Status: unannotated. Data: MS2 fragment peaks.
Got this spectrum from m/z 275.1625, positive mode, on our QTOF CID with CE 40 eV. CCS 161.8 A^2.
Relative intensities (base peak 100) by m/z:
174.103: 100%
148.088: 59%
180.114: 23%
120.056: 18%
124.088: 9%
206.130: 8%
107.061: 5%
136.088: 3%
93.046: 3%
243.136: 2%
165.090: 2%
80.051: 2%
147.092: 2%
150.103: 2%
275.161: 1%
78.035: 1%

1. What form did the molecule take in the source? [M+H]+
2. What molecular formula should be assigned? C13H18N6O
3. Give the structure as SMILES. COC1CC(c2ncn[nH]2)N(c2ncc(C)c(C)n2)C1
